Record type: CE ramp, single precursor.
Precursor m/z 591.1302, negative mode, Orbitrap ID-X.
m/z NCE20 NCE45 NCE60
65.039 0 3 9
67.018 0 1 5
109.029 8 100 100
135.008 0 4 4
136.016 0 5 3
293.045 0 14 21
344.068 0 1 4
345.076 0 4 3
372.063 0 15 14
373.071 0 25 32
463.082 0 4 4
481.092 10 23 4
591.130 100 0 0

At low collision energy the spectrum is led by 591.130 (C34H23O10-); at high energy, 109.029 (C6H5O2-) takes over.
Question: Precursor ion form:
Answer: [M-H]-
Question: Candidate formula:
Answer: C34H24O10
Question: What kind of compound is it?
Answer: 2-arylbenzofuran flavonoids
Question: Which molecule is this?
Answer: Mulberrofuran q
Question: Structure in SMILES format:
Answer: CC12CC(c3ccc(O)cc3O1)C13OC1(c1ccc(O)cc1O)Oc1cc(-c4cc5ccc(O)cc5o4)cc(O)c1C3C2=O
